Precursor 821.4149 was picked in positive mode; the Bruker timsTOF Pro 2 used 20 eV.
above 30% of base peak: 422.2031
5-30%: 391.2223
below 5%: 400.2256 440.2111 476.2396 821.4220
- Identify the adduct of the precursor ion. [2M+Na]+
- Neutral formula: C20H28F3N3O2
